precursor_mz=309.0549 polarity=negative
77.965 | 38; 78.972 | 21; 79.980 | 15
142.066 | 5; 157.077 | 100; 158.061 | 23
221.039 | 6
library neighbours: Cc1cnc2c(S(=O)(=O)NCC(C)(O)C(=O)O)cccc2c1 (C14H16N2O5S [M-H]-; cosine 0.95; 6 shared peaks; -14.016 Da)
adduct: [M-H]-
neutral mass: 310.0623
formula: C13H14N2O5S
smiles: Cc1ccc(S(=O)(=O)NCC(O)C(=O)O)c2cccnc12
instrument: Bruker timsTOF Pro 2
collision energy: 60 eV
ccs: 177.7
